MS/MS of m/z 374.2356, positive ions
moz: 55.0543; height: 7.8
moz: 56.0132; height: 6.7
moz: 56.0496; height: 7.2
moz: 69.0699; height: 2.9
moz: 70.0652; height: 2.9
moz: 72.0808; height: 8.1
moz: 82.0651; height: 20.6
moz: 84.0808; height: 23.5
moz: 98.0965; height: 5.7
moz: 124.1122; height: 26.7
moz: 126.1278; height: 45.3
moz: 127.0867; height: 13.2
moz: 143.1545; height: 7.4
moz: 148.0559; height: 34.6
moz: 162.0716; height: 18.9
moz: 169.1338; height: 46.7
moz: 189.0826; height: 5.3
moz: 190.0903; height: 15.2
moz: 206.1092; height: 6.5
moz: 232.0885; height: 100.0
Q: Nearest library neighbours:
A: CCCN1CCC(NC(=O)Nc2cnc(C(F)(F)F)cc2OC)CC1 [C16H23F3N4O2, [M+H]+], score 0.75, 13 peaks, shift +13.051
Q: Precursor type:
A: [M+H]+
Q: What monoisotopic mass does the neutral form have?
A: 373.2278
Q: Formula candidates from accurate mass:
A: C20H28FN5O (+1.4 ppm), C19H33ClFN3O (-3.5 ppm), C15H28F5N5 (+4.9 ppm); 15 CHNOPSFCl formulas within 5 ppm
Q: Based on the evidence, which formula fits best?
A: C20H28FN5O
Q: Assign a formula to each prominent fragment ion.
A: 232.0885 C12H11FN3O+, 169.1338 C9H17N2O+, 126.1278 C8H16N+
Q: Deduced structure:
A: CCCN1CCC(CNC(=O)NCc2ccc(-n3ccnc3C)c(F)c2)C1
Q: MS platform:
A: Orbitrap ID-X
Q: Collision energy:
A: NCE 60
